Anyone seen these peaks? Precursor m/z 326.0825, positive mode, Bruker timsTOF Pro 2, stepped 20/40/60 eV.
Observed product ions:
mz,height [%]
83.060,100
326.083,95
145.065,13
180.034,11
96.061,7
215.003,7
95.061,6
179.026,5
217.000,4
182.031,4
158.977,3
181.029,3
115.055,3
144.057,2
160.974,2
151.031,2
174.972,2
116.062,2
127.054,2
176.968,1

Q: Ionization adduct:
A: [M+H]+
Q: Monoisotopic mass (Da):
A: 325.0749
Q: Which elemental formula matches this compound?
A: C15H17Cl2N3O
Q: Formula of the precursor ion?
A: C15H18Cl2N3O+
Q: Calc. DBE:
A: 8
Q: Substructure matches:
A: secondary amine, benzene ring, imidazole, aryl chloride
Q: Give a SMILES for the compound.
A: Cn1cncc1CNC1CCCOc2c1ccc(Cl)c2Cl
